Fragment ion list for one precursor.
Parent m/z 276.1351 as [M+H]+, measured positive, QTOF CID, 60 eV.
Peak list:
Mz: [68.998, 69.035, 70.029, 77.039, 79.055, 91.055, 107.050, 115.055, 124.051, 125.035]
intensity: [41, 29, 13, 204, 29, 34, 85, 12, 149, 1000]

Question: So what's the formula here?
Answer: C14H17N3O3
Question: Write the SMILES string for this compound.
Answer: Cc1n[nH]c(C(=O)NC(C)COc2ccccc2)c1O
Question: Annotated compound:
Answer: 4-hydroxy-3-methyl-N-(1-phenoxypropan-2-yl)-1H-pyrazole-5-carboxamide
